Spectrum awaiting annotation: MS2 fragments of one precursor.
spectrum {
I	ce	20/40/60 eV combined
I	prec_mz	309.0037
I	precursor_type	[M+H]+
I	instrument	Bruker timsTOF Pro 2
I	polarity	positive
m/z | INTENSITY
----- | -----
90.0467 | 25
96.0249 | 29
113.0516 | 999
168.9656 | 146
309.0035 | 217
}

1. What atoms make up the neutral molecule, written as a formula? C13H10BrFN2O
2. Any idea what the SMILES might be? O=C(Cc1ccccc1Br)Nc1ccncc1F
3. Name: 2-(2-bromophenyl)-N-(3-fluoropyridin-4-yl)acetamide
